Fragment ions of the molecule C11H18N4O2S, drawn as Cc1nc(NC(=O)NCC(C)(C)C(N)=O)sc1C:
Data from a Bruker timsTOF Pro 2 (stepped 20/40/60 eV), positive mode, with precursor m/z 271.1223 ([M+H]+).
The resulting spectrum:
tall [over 30%]	155.028 [C6H7N2OS+]
medium [5 to 30%]	87.027	100.076 [C5H10NO+]	117.103 [C5H13N2O+]
short [up to 5%]	85.011	128.017	129.049 [C5H9N2S+]
